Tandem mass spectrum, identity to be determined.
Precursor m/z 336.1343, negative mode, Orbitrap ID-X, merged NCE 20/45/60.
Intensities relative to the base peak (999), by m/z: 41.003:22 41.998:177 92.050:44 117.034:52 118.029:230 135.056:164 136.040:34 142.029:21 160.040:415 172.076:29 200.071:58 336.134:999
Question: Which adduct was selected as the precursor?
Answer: [M-H]-
Question: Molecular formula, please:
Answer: C19H19N3O3
Question: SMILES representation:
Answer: Cc1ccc(C(=O)NCCCNc2cc(=O)oc3ccccc23)cn1
Question: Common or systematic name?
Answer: 6-methyl-N-{3-[(2-oxo-2H-chromen-4-yl)amino]propyl}nicotinamide
